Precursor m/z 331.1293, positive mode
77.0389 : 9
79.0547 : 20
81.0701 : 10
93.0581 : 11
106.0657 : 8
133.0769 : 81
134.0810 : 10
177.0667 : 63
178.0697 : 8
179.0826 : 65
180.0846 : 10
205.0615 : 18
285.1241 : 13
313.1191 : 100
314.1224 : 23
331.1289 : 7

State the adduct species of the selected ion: [M+H]+
Exact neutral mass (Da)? 330.1216
State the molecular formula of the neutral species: C17H18N2O5
What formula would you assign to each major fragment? 313.1191 C17H17N2O4+, 285.1241 C16H17N2O3+, 205.0615 C10H9N2O3+, 179.0826 C9H11N2O2+, 177.0667 C9H9N2O2+, 133.0769 C8H9N2+, 93.0581 C6H7N+, 79.0547 C6H7+
Which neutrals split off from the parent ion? H2O (water) to 313.1191, CH2O2 (formic acid (or H2O + CO)) to 285.1241
Informative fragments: 77.0389 = phenyl
Which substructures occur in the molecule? carboxylic acid, amide, carbamate, benzene ring
Elucidated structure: O=C(O)C1CC=CCC1C(=O)Nc1ccc(N2CCOC2=O)cc1
Instrument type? Bruker timsTOF Pro 2
Collision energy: 20/40/60 eV combined
Collision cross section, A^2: 181.6
